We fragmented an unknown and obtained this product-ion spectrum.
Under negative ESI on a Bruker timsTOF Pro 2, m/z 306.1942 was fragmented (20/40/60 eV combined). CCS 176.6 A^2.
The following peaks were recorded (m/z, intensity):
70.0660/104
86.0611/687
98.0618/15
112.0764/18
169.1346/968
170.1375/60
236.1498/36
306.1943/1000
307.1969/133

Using [M-H]-, the arithmetic 306.1942 + 1.0073 gives 307.2015 Da for M.
Of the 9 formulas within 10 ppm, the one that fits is C15H25N5O2 (+2.1 ppm, RDBE 6).
How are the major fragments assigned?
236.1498 C11H18N5O-, loss of C4H6O
169.1346 C9H17N2O-, loss of C6H7N3O
86.0611 C4H8NO-, loss of C11H16N4O
70.0660 C4H8N-, loss of C11H16N4O2
Substructures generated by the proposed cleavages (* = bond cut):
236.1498 *N1CCCN(C(=O)Nc2cc(C)nn2C)CC1
169.1346 *N1CCCN(C(=O)CCC)CC1
86.0611 *N(*)C(=O)CCC
It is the C15H25N5O2 compound drawn as CCCC(=O)N1CCCN(C(=O)Nc2cc(C)nn2C)CC1.
